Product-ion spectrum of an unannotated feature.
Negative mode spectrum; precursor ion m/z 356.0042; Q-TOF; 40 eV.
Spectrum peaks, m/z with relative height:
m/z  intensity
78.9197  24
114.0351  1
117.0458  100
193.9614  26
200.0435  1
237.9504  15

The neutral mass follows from [M-H]- as 356.0042 + 1.0073 = 357.0115 Da.
Elemental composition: C16H12BrN3O2, +0.5 ppm, RDBE 12.
Main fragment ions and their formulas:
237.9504 C9H5BrNO2-, loss of C7H6N2
193.9614 C8H5BrN-, loss of C8H6N2O2
117.0458 C7H5N2-, loss of C9H6BrNO2
78.9197 Br-, loss of C16H11N3O2; bromide
Fragment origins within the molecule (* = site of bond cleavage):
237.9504 *C(=O)CNC(=O)c1cccc(Br)c1
117.0458 *Nc1cccc(C#N)c1
Compound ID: 2-[(3-bromophenyl)formamido]-N-(3-cyanophenyl)acetamide; molecular formula C16H12BrN3O2; SMILES N#Cc1cccc(NC(=O)CNC(=O)c2cccc(Br)c2)c1
